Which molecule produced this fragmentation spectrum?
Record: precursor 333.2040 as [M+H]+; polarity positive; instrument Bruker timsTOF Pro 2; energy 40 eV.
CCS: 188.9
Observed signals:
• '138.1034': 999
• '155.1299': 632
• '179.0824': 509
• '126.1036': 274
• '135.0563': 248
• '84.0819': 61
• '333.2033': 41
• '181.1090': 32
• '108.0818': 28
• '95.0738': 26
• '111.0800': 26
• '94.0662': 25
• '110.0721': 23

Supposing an [M+H]+ ion, M works out to 333.2040 - 1.0073 = 332.1967 Da.
Searched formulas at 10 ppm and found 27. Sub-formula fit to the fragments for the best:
C13H25FN6O3 -1.5 ppm, 100%
C16H24N6O2 +2.0 ppm, 100%
C14H29N4O3P -3.0 ppm, 100%
C15H29ClN4O2 -3.6 ppm, 81%
C11H25ClN10 +4.5 ppm, 100%
Coverage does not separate C16H24N6O2 from C11H25ClN10; the formula is C16H24N6O2 (+2.0 ppm, RDBE 8).
The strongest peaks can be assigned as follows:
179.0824 C9H11N2O2+, loss of C7H14N4
155.1299 C7H15N4+, loss of C9H10N2O2
138.1034 C7H12N3+, loss of C9H13N3O2
135.0563 C7H7N2O+, loss of C9H18N4O
126.1036 C6H12N3+, loss of C10H13N3O2
Formula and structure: C16H24N6O2; CC1Cc2c(C(=O)NCc3nnc(C(C)C)n3C)n[nH]c2C(C)O1
